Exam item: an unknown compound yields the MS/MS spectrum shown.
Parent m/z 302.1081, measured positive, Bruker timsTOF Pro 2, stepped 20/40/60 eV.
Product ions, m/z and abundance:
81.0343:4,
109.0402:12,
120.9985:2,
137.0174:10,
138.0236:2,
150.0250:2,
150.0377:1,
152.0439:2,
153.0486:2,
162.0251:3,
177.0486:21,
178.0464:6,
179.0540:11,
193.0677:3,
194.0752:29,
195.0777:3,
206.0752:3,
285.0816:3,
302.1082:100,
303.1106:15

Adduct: [M+H]+
Formula: C14H15N5OS
Name: 6-[({6-ethyl-2-methylthieno[2,3-d]pyrimidin-4-yl}amino)methyl]-2,3-dihydropyridazin-3-one
Smiles: CCc1cc2c(NCc3ccc(=O)[nH]n3)nc(C)nc2s1
